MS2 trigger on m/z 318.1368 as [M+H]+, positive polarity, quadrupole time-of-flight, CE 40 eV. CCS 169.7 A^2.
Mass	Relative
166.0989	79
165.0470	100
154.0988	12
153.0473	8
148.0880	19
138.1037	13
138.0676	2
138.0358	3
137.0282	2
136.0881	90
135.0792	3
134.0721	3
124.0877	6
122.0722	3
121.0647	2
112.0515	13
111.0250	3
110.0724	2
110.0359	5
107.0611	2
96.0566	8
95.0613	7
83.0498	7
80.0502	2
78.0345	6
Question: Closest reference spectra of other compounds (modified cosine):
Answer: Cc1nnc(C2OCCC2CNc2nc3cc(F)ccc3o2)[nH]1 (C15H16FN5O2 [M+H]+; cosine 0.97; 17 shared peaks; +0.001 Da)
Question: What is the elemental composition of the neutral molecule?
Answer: C15H16FN5O2
Question: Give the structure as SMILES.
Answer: Cc1nnc(C2OCCC2CNc2nc3cccc(F)c3o2)[nH]1
